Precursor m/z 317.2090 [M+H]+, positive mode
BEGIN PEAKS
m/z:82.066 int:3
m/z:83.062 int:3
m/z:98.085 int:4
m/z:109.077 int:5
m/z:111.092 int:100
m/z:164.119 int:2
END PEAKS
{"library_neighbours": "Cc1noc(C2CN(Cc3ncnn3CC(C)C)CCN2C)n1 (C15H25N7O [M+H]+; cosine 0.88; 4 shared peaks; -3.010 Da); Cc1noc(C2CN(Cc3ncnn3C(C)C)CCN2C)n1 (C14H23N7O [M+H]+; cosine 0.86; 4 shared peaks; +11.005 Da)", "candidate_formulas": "C16H24N6O (+1.8 ppm), C16H32N2S2 (+3.3 ppm), C14H29N4O2P (-3.4 ppm), C18H33ClS (+8.1 ppm), C13H28N6OS (-8.9 ppm); 16 CHNOPSFCl formulas within 10 ppm", "formula": "C16H24N6O", "groups": "tertiary amine, piperazine, pyrazole", "smiles": "CN1CCN(CCc2ccnn2C)CC1c1nc(C2CC2)no1", "name": "2-(3-cyclopropyl-1,2,4-oxadiazol-5-yl)-1-methyl-4-[2-(1-methyl-1H-pyrazol-5-yl)ethyl]piperazine", "instrument": "Bruker timsTOF Pro 2", "collision_energy": "40 eV", "ccs": "170.9"}
